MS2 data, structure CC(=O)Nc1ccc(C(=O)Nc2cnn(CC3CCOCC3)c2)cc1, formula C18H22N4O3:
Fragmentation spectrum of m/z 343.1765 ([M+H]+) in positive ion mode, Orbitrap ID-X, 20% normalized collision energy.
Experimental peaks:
343.176  1.00
99.080  0.51
301.166  0.08
245.103  0.05
69.069  0.03
162.055  0.03
81.069  0.03
